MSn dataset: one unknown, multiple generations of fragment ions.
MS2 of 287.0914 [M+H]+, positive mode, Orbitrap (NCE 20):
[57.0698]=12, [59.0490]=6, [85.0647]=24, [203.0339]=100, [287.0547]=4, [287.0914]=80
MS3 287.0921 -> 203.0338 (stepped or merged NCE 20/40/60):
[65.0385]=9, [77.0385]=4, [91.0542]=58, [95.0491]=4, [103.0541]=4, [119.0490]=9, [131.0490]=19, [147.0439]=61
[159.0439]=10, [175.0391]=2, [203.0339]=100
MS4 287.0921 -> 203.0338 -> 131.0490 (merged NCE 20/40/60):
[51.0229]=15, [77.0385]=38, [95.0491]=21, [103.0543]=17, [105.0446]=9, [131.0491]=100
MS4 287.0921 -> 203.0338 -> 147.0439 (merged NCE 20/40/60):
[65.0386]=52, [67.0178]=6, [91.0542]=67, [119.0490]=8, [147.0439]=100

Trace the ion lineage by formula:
C16H15O5+ -(C5H8O)-> C11H7O4+ -(C2O2)-> C9H7O2+
Q: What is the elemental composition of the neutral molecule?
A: C16H14O5
Q: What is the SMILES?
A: CC1(C)OC1COc1c2ccoc2cc2oc(=O)ccc12
Q: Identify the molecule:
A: (+)-Oxypeucedanin
Q: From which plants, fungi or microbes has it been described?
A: Angelica dahurica, Prangos latiloba, Prangos uloptera, Peucedanum palustre and 22 more
